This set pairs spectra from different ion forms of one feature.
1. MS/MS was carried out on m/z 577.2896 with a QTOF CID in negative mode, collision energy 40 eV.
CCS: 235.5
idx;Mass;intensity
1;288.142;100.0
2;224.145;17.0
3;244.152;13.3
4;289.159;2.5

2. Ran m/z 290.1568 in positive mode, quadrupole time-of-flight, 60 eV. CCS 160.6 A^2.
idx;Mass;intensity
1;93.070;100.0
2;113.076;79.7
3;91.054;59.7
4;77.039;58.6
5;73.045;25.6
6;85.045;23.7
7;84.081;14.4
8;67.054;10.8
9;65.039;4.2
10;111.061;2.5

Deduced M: 289.1484 from 577.2896 as [2M-H]-, 289.1495 from 290.1568 as [M+H]+.
{"formula": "C14H21F2NO3", "fragments": "from the [2M-H]- precursor, 288.142 C14H20F2NO3-, 244.152 C13H20F2NO-, 224.145 C13H19FNO-", "smiles": "CC1(C(=O)N2CCCC(C(=O)O)C2)CCC(F)(F)CC1", "name": "1-(4,4-difluoro-1-methylcyclohexanecarbonyl)piperidine-3-carboxylic acid"}
